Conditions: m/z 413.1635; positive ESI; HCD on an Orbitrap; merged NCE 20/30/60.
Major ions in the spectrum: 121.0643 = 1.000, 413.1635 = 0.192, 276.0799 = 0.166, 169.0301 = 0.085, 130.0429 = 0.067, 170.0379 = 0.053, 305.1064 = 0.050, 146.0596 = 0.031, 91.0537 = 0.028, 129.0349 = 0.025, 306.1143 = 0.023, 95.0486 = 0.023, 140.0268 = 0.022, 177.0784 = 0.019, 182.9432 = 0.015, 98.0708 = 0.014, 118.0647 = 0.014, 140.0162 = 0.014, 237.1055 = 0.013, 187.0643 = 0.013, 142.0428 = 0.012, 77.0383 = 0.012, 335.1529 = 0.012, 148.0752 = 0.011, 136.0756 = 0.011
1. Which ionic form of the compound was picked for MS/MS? [M+H]+
2. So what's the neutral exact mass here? 412.1569
3. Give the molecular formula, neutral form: C21H24N4O3S
4. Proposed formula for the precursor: C21H25N4O3S+
5. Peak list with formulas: 305.1064 C14H17N4O2S+; 276.0799 C13H14N3O2S+; 170.0379 C6H8N3OS+; 169.0301 C6H7N3OS+; 146.0596 C9H8NO+; 130.0429 C4H8N3S+; 121.0643 C8H9O+
6. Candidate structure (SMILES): COc1ccc(CNC(=O)CSc2nnc(COc3ccccc3C)n2C)cc1
